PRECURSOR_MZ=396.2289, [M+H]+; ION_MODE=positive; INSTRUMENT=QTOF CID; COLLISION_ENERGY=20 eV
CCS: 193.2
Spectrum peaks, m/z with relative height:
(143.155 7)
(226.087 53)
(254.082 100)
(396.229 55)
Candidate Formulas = C16H35ClN5O2P (-0.2 ppm), C23H29N3O3 (+1.9 ppm), C20H33N3O3S (-6.7 ppm), C11H26F5N9O (+9.0 ppm), C20H39Cl2NS (+9.1 ppm); 53 CHNOPSFCl formulas within 10 ppm
Formula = C23H29N3O3
Smiles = CCN(CC)C1CCN(C(=O)C2Cc3ccccc3CN2C(=O)c2ccco2)C1
